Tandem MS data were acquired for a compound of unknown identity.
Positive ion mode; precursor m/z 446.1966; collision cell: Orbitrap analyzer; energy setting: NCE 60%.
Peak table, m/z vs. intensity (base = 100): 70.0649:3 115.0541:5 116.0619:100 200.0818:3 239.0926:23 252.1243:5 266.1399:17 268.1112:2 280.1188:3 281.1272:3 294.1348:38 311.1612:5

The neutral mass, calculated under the [M+H]+ assumption, is 446.1966 - 1.0073 = 445.1893 Da.
Searched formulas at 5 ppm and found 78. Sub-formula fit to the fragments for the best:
C20H27N7O3S -0.6 ppm, 100%
C23H23F4N5 +0.8 ppm, 97%
C20H24F5N5O -1.7 ppm, 100%
C28H23N5O -2.1 ppm, 98%
C20H25ClFN9 -2.7 ppm, 99%
Same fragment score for C20H27N7O3S and C20H24F5N5O; reported formula C20H27N7O3S (error -0.6 ppm, RDBE 11).
Here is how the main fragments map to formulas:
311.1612 C16H19N6O+, loss of C4H9NO2S
294.1348 C16H16N5O+, loss of C4H12N2O2S
266.1399 C15H16N5+, loss of C5H12N2O3S
252.1243 C14H14N5+, loss of C6H14N2O3S
239.0926 C13H11N4O+, loss of C7H17N3O2S
116.0619 C9H8+, loss of C11H20N7O3S
115.0541 C9H7+, loss of C11H21N7O3S
70.0649 C4H8N+, loss of C16H20N6O3S
Result: Cerdulatinib | C20H27N7O3S | CCS(=O)(=O)N1CCN(c2ccc(Nc3ncc(C(N)=O)c(NC4CC4)n3)cc2)CC1
